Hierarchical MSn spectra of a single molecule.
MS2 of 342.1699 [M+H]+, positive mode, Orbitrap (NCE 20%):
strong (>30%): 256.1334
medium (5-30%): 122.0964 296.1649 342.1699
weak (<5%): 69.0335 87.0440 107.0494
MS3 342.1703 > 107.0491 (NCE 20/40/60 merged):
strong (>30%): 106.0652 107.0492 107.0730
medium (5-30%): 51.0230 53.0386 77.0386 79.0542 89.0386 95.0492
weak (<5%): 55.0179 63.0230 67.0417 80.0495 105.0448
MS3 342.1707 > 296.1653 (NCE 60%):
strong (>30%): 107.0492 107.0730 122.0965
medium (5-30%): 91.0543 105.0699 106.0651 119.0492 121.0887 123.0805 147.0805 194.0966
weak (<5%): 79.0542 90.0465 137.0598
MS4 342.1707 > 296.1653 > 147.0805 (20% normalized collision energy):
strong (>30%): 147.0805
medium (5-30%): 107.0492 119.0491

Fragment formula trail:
C20H24NO4+ -(C13H17NO3)-> C7H7O+
C20H24NO4+ -(CH2O2)-> C19H22NO2+ -(C9H11NO)-> C10H11O+
Question: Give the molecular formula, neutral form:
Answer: C20H23NO4
Question: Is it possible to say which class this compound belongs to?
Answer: Benzenoids > Benzene and substituted derivatives > Phenoxyacetic acid derivatives
Question: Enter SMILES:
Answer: Cc1cc(C)cc(NC(=O)Cc2ccc(OC(C)(C)C(=O)O)cc2)c1
Question: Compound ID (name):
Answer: Efaproxiral
